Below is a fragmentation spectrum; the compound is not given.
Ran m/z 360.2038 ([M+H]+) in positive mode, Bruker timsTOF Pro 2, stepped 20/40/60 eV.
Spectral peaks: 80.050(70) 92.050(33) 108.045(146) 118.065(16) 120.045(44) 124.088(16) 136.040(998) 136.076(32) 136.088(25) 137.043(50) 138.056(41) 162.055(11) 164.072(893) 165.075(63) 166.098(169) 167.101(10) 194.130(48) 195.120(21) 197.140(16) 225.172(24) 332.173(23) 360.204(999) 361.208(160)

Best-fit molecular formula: C18H25N5O3
Write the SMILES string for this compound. CCOc1nc(C)ccc1C(=O)N(C)CC1OCCC1c1nc(C)n[nH]1
